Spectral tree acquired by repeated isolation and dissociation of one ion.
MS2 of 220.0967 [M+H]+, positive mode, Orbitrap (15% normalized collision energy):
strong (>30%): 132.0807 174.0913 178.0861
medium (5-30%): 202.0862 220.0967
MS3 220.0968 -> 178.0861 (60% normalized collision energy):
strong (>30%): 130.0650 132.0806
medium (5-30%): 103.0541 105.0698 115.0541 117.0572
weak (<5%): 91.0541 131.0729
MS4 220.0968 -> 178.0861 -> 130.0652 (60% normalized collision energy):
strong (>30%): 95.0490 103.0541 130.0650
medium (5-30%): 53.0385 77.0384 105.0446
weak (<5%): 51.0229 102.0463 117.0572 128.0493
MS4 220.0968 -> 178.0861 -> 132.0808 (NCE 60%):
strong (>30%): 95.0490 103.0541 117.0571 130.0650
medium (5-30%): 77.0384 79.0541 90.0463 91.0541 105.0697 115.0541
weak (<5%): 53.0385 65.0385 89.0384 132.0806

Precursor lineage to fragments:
C12H14NO3+ -(C2H2O)-> C10H12NO2+ -(CH4O2)-> C9H8N+
C12H14NO3+ -(C2H2O)-> C10H12NO2+ -(CH2O2)-> C9H10N+
Formula: C12H13NO3
Smiles: CC(=O)N1Cc2ccccc2CC1C(=O)O
